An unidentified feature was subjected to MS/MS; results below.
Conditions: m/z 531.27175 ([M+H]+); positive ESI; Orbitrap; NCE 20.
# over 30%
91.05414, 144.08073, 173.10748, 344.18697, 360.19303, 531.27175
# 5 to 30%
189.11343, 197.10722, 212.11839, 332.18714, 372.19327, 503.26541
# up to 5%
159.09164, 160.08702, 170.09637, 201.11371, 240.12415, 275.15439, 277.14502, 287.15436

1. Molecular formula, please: C30H30N10
2. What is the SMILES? c1ccc(Cn2cc(CN(Cc3cn(Cc4ccccc4)nn3)Cc3cn(Cc4ccccc4)nn3)nn2)cc1
